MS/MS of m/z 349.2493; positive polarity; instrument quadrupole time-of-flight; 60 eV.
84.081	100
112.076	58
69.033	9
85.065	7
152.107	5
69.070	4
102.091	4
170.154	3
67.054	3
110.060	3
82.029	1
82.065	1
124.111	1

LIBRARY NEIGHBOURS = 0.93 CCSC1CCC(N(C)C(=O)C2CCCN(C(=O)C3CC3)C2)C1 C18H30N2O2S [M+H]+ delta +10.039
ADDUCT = [M+H]+
CANDIDATE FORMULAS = C20H32N2O3 (+2.1 ppm), C18H37O4P (-2.6 ppm), C18H34F2N2S (+2.7 ppm), C20H35ClF2 (+7.1 ppm), C16H28N8O (+9.8 ppm); 17 CHNOPSFCl formulas within 10 ppm
FORMULA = C20H32N2O3
DIAGNOSTIC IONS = 84.081 = tetrahydropyridinium (piperidine type)
SMILES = O=C(C1CC1)N1CCCC(C(=O)N(CC2CCCO2)C2CCCC2)C1
